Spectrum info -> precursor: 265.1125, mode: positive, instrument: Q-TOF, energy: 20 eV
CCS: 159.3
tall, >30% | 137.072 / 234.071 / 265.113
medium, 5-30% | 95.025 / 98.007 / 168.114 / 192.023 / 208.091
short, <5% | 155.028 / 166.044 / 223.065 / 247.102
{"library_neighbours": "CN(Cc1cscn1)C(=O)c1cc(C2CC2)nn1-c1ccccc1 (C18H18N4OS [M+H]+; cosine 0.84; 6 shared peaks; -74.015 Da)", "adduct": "[M+H]+", "neutral_mass": "264.1045", "candidate_formulas": "C13H22Cl2O (+1.7 ppm), C12H16N4OS (+2.8 ppm), C17H13FN2 (-4.0 ppm), C8H16N4O6 (-6.7 ppm); 21 CHNOPSFCl formulas within 10 ppm", "formula": "C12H16N4OS", "fragments": "234.071 C11H12N3OS+; 192.023 C8H6N3OS+; 137.072 C7H9N2O+; 98.007 C4H4NS+; 95.025 C4H3N2O+", "neutral_losses": "CH5N (methylamine) to 234.071", "groups": "amide, pyrazole, thiazole", "smiles": "CC(C)n1ccc(C(=O)N(C)Cc2cscn2)n1"}
